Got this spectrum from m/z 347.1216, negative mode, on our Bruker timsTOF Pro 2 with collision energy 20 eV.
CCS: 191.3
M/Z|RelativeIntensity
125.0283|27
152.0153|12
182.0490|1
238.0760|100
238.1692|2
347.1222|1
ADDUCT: [M-H]-
FORMULA: C18H18F2N2O3
FRAGMENTS: 238.0760 C11H11FN2O3-, 152.0153 C7H3FNO2-, 125.0283 C6H4FNO-
GROUPS: amide, benzene ring, aryl fluoride
SMILES: CCC(=O)NCC(=O)Nc1ccc(OCc2cccc(F)c2)c(F)c1
